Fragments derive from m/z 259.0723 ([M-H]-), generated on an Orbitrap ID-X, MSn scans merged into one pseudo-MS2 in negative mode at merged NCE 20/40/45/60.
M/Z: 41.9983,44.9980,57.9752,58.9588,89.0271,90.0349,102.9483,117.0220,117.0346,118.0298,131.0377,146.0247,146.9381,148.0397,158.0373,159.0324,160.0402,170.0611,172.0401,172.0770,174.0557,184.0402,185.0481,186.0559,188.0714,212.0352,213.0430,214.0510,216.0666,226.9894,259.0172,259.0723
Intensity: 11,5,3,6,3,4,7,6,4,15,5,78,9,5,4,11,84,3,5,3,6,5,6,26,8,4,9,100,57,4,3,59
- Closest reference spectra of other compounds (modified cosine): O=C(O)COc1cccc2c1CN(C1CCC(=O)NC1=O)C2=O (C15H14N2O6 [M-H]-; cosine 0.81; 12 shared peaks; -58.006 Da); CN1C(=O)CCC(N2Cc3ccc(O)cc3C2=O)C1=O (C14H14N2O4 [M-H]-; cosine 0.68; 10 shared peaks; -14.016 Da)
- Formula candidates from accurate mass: C11H14F2N2OS (+0.3 ppm), C13H12N2O4 (-0.5 ppm), C10H16ClF3O2 (+1.9 ppm), C6H18ClN4O3P (-3.6 ppm), C8H15F3N2O2S (-4.1 ppm); 13 CHNOPSFCl formulas within 5 ppm
- Elemental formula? C13H12N2O4
- Which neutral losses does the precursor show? CHNO (isocyanic acid) to 216.0666, CH3NO (formamide (or NH3 + CO)) to 214.0510
- Which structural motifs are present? lactam; imide; phenol; benzene ring
- Give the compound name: 3-(6-hydroxy-1-oxoisoindolin-2-yl)piperidine-2,6-dione
- Structure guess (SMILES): O=C1CCC(N2Cc3ccc(O)cc3C2=O)C(=O)N1
